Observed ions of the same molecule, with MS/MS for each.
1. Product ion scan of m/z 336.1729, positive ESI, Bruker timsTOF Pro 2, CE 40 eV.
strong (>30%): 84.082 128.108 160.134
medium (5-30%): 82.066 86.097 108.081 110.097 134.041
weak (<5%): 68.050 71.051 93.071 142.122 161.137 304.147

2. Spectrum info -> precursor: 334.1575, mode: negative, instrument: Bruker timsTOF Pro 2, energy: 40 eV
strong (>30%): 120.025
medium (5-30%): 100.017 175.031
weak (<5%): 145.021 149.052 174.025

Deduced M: 335.1656 from 336.1729 as [M+H]+, 335.1648 from 334.1575 as [M-H]-.
Which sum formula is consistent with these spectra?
C17H22FN3O3
Write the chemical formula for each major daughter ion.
from the [M+H]+ precursor, 160.134 C8H18NO2+; 128.108 C7H14NO+; 110.097 C7H12N+; 86.097 C5H12N+; 84.082 C5H10N+
Annotation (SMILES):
COCC1CN(C(=O)NCc2ccc(C#N)c(F)c2)CC(C)(C)O1
